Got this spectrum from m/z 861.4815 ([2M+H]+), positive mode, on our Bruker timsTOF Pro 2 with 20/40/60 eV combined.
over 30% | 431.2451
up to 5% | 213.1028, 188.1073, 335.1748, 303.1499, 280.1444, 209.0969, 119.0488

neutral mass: 430.2369
formula: C26H30N4O2
fragments: 431.2451 C26H31N4O2+; 213.1028 C13H13N2O+
smiles: Cc1cc(C)n(Cc2cccc(C(=O)N3CC4OCCN(Cc5ccccc5)C4C3)c2)n1
